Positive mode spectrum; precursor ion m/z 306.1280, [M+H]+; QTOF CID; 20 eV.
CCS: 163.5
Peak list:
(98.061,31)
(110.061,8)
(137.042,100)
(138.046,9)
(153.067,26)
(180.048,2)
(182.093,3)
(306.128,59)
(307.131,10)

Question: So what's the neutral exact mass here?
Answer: 305.1198
Question: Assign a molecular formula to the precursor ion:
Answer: C15H20N3O2S+
Question: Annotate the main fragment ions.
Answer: 153.067 C7H9N2O2+, 137.042 C8H9S+, 110.061 C6H8NO+, 98.061 C5H8NO+
Question: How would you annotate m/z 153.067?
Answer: C7H9N2O2+
Question: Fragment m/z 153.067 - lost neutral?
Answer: C8H11NS
Question: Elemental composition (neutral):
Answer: C15H19N3O2S
Question: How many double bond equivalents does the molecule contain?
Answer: 8
Question: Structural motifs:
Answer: urea, thioether, benzene ring
Question: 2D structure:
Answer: CSc1ccc(CNC(=O)NCc2c(C)noc2C)cc1
